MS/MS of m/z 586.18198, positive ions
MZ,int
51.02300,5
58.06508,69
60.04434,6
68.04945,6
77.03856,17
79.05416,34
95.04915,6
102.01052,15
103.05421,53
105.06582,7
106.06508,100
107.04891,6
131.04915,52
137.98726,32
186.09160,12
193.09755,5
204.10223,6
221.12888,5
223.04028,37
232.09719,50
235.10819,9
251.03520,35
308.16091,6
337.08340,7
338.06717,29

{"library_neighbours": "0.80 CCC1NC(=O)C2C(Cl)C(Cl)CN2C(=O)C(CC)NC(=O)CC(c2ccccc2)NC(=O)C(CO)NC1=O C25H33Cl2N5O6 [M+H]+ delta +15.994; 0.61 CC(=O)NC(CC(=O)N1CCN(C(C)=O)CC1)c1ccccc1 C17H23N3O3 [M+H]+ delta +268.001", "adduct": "[M+H]+", "neutral_mass": "585.1757", "formula": "C25H33Cl2N5O7", "fragments": "79.05416 C6H7+, 77.03856 C6H5+", "smiles": "C1(Cl)C(Cl)CN2C(=O)C(C(C)O)NC(=O)CC(c3ccccc3)NC(=O)C(CO)NC(=O)C(CC)NC(=O)C12", "name": "Astin A", "main_family": "Asteraceae", "instrument": "Orbitrap ID-X, MSn scans merged into one pseudo-MS2", "collision_energy": "merged NCE 20/30/40/60"}
